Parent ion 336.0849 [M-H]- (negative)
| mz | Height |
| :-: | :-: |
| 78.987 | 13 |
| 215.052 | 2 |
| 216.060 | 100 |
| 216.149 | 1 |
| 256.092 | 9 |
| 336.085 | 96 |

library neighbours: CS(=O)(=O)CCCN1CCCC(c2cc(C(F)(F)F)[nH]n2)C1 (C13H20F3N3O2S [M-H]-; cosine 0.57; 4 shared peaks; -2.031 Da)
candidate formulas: C15H19N3O2S2 (+0.9 ppm), C13H18F3N3S2 (+8.2 ppm), C19H15NO5 (-8.4 ppm), C15H11F4N5 (-8.5 ppm), C9H19ClF3N5OS (-8.7 ppm); 83 CHNOPSFCl formulas within 10 ppm
formula: C15H19N3O2S2
fragments: 256.092 C14H14N3S-; 216.060 C11H10N3S-; 78.987 CH3O2S-
smiles: C(CCSc1n[nH]c(-c2ccc3c(c2)CCC3)n1)S(C)(=O)=O
instrument: Bruker timsTOF Pro 2
collision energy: 20 eV
ccs: 183.4
